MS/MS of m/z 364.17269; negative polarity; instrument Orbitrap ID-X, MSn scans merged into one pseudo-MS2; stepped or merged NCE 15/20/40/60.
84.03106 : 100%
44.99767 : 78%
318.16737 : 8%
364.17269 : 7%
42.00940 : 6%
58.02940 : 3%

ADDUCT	[M+HCOO]-
FORMULA	C14H21N7O2
FRAGMENTS	318.16737 C14H20N7O2-, 84.03106 CH2N5-, 58.02940 C2H4NO-
NEUTRAL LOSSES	CH2O2 (formic acid from the adduct) to 318.16737
SMILES	CC(C)(C)NC(=O)COc1ccc(CNn2nnnc2N)cc1
